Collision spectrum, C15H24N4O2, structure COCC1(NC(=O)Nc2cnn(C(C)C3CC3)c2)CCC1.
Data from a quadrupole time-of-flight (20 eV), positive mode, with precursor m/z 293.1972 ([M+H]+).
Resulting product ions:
```text
84.082 (0.13) "C5H10N+",
99.081 (0.29) "C6H11O+",
116.108 (0.93) "C6H14NO+",
178.098 (0.16) "C9H12N3O+",
193.109 (0.09) "C9H13N4O+",
225.135 (1.00) "C10H17N4O2+",
293.198 (0.27) "C15H25N4O2+"
```
